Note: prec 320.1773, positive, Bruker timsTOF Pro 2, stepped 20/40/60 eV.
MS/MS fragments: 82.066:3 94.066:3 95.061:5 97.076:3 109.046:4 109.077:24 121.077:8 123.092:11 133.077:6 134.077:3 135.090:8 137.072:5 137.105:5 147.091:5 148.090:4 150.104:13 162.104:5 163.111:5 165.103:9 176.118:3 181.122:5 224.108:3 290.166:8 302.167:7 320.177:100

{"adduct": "[M+H]+", "formula": "C17H22FN3O2", "groups": "secondary amine; benzene ring; pyrazole; aryl fluoride", "name": "(2R,3S)-2-(1,5-dimethyl-1H-pyrazol-4-yl)-N-[2-(3-fluorophenoxy)ethyl]oxolan-3-amine", "smiles": "Cc1c(C2OCCC2NCCOc2cccc(F)c2)cnn1C"}
